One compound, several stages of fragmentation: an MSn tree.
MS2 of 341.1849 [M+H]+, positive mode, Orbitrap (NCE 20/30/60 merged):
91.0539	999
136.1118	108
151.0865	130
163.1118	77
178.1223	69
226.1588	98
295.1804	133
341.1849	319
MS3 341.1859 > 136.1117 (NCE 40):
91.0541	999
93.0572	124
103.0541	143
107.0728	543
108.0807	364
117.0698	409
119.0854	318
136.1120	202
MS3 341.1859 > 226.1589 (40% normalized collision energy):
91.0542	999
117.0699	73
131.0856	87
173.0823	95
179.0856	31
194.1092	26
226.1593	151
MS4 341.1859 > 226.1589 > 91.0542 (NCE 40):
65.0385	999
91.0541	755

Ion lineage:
C20H25N2O3+ -(C11H11NO3)-> C9H14N+
Molecular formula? C20H24N2O3. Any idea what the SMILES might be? CCc1cccc(C)c1NC(=O)CC(NCc1ccccc1)C(=O)O.
